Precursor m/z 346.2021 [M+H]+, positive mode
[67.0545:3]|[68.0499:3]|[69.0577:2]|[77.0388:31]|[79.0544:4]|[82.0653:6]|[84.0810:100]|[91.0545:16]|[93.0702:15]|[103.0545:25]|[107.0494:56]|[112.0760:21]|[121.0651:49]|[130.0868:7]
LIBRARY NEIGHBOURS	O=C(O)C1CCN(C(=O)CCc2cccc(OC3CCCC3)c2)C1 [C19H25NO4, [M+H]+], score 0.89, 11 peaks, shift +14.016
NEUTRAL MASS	345.1940
CANDIDATE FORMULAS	C11H29FN5O4P (+2.0 ppm), C20H27NO4 (+2.4 ppm), C18H32FNS2 (-3.5 ppm), C14H28N5O3P (+5.4 ppm); 27 CHNOPSFCl formulas within 10 ppm
FORMULA	C20H27NO4
FRAGMENTS	121.0651 C8H9O+, 107.0494 C7H7O+, 84.0810 C5H10N+
DIAGNOSTIC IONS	91.0545 = benzyl/tropylium, 77.0388 = phenyl
SMILES	CC1(C(=O)O)CCN(C(=O)CCc2cccc(OC3CCCC3)c2)C1
INSTRUMENT	Bruker timsTOF Pro 2
COLLISION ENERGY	60 eV
CCS	189.5
